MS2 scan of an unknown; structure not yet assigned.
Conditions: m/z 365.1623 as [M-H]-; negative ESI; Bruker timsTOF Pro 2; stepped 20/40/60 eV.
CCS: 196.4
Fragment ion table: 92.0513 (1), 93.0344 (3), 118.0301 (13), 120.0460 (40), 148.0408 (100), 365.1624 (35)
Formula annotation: C20H22N4O3. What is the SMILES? C1CCCN1c1ccc(NC(=O)CCN2C(=O)COc3ccccc32)cn1.
